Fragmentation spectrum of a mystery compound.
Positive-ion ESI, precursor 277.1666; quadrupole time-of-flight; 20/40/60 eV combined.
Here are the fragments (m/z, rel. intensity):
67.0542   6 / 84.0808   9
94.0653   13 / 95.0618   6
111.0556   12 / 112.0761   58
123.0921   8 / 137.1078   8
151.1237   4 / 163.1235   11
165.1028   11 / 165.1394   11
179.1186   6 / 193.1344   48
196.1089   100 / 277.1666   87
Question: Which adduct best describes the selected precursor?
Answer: [M+H]+
Question: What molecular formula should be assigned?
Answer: C14H20N4O2
Question: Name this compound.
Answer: 1-{[(2R,6R)-2-methyl-6-(5-methyl-1,3,4-oxadiazol-2-yl)morpholin-4-yl]methyl}cyclobutane-1-carbonitrile
Question: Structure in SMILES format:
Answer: O1C(C)CN(CC2(C#N)CCC2)CC1c1nnc(C)o1
